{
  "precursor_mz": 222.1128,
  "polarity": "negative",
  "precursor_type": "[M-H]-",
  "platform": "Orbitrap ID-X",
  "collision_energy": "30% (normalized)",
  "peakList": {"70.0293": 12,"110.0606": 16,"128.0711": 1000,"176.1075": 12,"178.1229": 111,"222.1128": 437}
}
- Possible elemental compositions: C7H18ClN5O (+0.4 ppm), C10H19F2NS (-2.5 ppm), C12H17NO3 (-3.4 ppm); 4 CHNOPSFCl formulas within 5 ppm
- Molecular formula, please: C12H17NO3
- Assign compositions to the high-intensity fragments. 178.1229 C11H16NO-; 128.0711 C6H10NO2-
- Observed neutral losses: CO2 (carbon dioxide) to 178.1229
- Which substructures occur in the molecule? carboxylic acid, amide
- Compound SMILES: O=C(NC1(C(=O)O)CCCC1)C1CC=CC1
